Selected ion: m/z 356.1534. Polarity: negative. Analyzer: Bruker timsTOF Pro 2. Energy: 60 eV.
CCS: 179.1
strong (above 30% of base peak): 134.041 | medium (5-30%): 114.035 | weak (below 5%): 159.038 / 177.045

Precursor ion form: [M-H]-. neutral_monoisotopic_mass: 357.1601. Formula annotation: C18H20FN5O2. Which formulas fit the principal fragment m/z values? 134.041 C8H5FN-; 114.035 C8H4N-. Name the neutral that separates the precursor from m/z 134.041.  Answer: C10H14N4O2. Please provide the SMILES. Cn1cnnc1C1CC(O)C(CNC(=O)c2cc3c(F)cccc3[nH]2)C1.
